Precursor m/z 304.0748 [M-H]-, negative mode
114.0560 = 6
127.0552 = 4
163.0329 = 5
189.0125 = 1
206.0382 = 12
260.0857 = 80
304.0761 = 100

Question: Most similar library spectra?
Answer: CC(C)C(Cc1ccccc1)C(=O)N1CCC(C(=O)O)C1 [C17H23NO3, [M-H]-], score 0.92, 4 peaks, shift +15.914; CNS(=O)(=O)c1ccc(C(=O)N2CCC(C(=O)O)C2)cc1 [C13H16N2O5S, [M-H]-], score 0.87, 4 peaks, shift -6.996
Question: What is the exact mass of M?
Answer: 305.0819
Question: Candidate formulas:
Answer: C16H16ClNO3 (+0.7 ppm), C10H19F3NO2PS (-1.8 ppm), C11H19ClF3NOS (-2.4 ppm), C10H17ClN5O2P (+4.1 ppm), C8H14F3N3O6 (-4.6 ppm); 55 CHNOPSFCl formulas within 10 ppm
Question: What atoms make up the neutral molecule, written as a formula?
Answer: C16H16ClNO3
Question: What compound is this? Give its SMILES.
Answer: C1(C(=O)O)CCN(C(=O)C2C3Cc4c(Cl)cccc4C32)C1
Question: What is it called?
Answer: 1-{5-chloro-1H,1aH,6H,6aH-cyclopropa[a]indene-1-carbonyl}pyrrolidine-3-carboxylic acid
Question: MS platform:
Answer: Bruker timsTOF Pro 2
Question: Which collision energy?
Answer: 20/40/60 eV combined
Question: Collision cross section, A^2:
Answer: 181.1
